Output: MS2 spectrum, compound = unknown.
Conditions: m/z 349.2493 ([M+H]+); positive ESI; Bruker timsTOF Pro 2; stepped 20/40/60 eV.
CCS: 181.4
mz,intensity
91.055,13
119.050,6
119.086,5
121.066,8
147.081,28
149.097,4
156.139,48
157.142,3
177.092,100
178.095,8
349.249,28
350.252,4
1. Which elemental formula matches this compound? C20H32N2O3
2. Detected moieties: alcohol, methoxy, secondary amine, tertiary amine, benzene ring, piperidine
3. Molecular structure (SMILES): COc1cc2c(cc1CNCC1CCN(CC(C)O)CC1)OC(C)C2
4. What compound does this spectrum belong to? 1-[4-({[(5-methoxy-2-methyl-2,3-dihydro-1-benzofuran-6-yl)methyl]amino}methyl)piperidin-1-yl]propan-2-ol
